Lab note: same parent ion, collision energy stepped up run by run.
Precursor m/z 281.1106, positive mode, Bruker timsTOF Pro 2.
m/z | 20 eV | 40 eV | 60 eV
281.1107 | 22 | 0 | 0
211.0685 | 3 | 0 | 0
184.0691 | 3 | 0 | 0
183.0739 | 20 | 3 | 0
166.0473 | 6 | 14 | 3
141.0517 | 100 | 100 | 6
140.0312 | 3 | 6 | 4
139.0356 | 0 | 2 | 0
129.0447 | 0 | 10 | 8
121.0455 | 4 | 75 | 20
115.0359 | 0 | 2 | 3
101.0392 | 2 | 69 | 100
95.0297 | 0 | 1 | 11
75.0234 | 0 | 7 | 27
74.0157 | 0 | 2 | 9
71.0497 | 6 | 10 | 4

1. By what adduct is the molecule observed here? [M+H]+
2. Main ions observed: 183.0739 C9H9F2N2+, 141.0517 C8H7F2+, 95.0297 C6H4F+, 75.0234 C6H3+
3. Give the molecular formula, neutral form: C14H14F2N2O2
4. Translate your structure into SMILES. CC(c1noc(C2CCCO2)n1)c1c(F)cccc1F
